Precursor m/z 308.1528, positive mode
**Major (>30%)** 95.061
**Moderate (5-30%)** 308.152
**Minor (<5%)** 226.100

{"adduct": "[M+H]+", "formula": "C14H18FN5O2", "groups": "amide, tertiary amine, pyrrolidine, pyrazole", "smiles": "N1(Cc2cnn(C)c2)CC(F)CC1CNC(=O)c1ccon1", "instrument": "Bruker timsTOF Pro 2", "collision_energy": "stepped 20/40/60 eV"}
